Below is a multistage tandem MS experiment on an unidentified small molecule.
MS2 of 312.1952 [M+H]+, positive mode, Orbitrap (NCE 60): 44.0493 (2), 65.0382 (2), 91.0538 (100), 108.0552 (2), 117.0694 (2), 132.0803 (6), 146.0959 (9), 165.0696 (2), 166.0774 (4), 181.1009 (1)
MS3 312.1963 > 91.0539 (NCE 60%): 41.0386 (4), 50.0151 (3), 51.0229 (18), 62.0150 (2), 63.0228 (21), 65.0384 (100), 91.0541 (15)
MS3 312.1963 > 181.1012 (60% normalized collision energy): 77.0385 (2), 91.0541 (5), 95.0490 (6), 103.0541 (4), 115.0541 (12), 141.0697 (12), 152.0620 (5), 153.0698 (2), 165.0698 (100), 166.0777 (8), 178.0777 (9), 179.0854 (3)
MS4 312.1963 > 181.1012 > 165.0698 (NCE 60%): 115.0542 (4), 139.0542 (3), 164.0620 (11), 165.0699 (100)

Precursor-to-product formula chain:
C20H26NO2+ -(C13H19NO2)-> C7H7+
C20H26NO2+ -(C6H13NO2)-> C14H13+ -(CH4)-> C13H9+
Question: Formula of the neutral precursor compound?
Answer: C20H25NO2
Question: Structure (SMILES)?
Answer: CC(C)CC(C(=O)O)N(Cc1ccccc1)Cc1ccccc1
Question: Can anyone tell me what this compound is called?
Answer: N,N-dibenzylleucine
